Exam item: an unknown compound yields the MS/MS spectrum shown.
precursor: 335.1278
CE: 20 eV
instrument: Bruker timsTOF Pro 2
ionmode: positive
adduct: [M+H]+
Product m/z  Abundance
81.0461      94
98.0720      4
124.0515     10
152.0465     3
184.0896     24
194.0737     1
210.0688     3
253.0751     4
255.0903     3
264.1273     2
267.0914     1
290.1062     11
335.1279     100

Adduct [M+H]+ -> M = 335.1278 - 1.0073 = 334.1205 Da
Of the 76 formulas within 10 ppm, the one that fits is C16H19ClN4O2 (+2.6 ppm, RDBE 9).
The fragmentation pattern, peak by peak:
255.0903 C12H16ClN2O2+, loss of C4H4N2
253.0751 C12H14ClN2O2+, loss of C4H6N2
184.0896 C10H15ClN+, loss of C6H5N3O2
98.0720 C4H8N3+, loss of C12H12ClNO2
81.0461 C4H5N2+, loss of C12H15ClN2O2
Pieces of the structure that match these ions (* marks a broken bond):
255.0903 *NC(=O)C(=O)Nc1c(CC)ccc(Cl)c1CC
253.0751 *NC(=O)C(=O)Nc1c(CC)ccc(Cl)c1CC
184.0896 *Nc1c(CC)ccc(Cl)c1CC
98.0720 *NCc1cc[nH]n1
The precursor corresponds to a C16H19ClN4O2 species with structure CCc1ccc(Cl)c(CC)c1NC(=O)C(=O)NCc1cc[nH]n1.
